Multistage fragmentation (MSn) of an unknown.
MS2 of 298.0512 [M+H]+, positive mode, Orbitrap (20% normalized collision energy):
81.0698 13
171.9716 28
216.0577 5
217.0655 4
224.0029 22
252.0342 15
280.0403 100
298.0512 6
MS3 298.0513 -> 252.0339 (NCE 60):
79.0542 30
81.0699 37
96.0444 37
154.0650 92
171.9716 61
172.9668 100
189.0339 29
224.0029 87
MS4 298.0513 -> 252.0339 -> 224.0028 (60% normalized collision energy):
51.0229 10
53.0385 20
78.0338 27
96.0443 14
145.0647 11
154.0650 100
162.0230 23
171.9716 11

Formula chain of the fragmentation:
C13H14Cl2N3O+ -(H2N2O)-> C13H12Cl2N+ -(C2H4)-> C11H8Cl2N+
{"formula": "C13H13Cl2N3O", "smiles": "OC1(Cc2cn(-c3ccc(Cl)c(Cl)c3)nn2)CCC1"}
